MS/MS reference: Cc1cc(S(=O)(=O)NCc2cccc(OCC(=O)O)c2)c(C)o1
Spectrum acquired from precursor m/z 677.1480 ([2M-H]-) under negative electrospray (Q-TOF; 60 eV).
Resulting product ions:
strong (>30%): 280.0650
medium (5-30%): 174.0237 184.0078 186.0231
weak (<5%): 118.0290 122.0610 168.0122 338.0705
CCS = 233.5
